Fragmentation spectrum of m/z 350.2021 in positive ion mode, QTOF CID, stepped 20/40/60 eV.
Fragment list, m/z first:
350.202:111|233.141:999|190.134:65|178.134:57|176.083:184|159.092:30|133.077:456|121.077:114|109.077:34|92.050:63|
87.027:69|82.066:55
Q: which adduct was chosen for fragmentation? [M+H]+. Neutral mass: 349.1936. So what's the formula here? C17H27N5OS. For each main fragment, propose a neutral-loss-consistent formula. 233.141 C12H17N4O+, 190.134 C11H16N3+, 178.134 C10H16N3+, 176.083 C9H10N3O+, 133.077 C8H9N2+, 121.077 C7H9N2+, 92.050 C6H6N+, 87.027 C4H7S+. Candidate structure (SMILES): S1CCC(N(C)C(=O)NCc2cccnc2N2CCN(C)CC2)C1. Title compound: 3-methyl-1-{[2-(4-methylpiperazin-1-yl)pyridin-3-yl]methyl}-3-(thiolan-3-yl)urea.
